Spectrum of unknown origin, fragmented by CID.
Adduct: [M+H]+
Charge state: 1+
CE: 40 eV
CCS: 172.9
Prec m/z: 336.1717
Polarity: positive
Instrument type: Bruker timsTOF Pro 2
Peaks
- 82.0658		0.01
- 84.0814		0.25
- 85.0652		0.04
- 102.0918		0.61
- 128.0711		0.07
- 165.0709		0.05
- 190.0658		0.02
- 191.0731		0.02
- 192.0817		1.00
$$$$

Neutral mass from [M+H]+: 336.1717 - 1.0073 = 335.1644 Da.
35 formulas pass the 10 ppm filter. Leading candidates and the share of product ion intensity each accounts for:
C11H23FN7O2P +2.8 ppm, 99%
C20H21N3O2 +3.1 ppm, 99%
C10H19F2N9O2 +4.3 ppm, 99%
C12H25N5O4S +5.1 ppm, 98%
C13H18FN9O +7.7 ppm, 97%
Equal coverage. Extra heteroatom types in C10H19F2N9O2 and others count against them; C20H21N3O2 stands (+3.1 ppm, RDBE 12).
Working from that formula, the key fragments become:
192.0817 C14H10N+, loss of C6H12N2O2
165.0709 C13H9+, loss of C7H13N3O2
128.0711 C6H10NO2+, loss of C14H12N2
102.0918 C5H12NO+, loss of C15H10N2O
85.0652 C5H9O+, loss of C15H13N3O
84.0814 C5H10N+, loss of C15H12N2O2
Which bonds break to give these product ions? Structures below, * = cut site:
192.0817 *Cc1ccc(-c2ccccc2C#N)cc1
165.0709 *Cc1ccc(-c2ccccc2*)cc1
128.0711 *C(=O)N1CCCC1CO
102.0918 *N1CCCC1CO
The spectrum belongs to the C20H21N3O2 compound N#Cc1ccccc1-c1ccc(CNC(=O)N2CCCC2CO)cc1.
